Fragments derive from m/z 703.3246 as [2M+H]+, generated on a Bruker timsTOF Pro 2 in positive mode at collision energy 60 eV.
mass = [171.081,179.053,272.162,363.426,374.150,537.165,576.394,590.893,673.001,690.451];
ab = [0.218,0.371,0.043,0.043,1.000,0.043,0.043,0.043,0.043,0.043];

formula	C20H21N3O3
fragments	171.081 C12H11O+
smiles	c1c(OC)ccc2cccc(CC(=O)N3CCCCC3c3ncon3)c12
name	2-(7-methoxynaphthalen-1-yl)-1-[2-(1,2,4-oxadiazol-3-yl)piperidin-1-yl]ethan-1-one
